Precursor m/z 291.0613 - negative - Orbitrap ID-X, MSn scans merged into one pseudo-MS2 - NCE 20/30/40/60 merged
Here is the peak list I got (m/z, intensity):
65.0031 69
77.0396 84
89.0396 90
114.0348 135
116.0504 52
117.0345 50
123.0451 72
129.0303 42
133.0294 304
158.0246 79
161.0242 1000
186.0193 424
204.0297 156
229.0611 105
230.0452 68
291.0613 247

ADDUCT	[M-H]-
FORMULA	C13H12N2O6
SMILES	NC(CNC(=O)c1cc2ccc(O)cc2oc1=O)C(=O)O
NAME	HADA
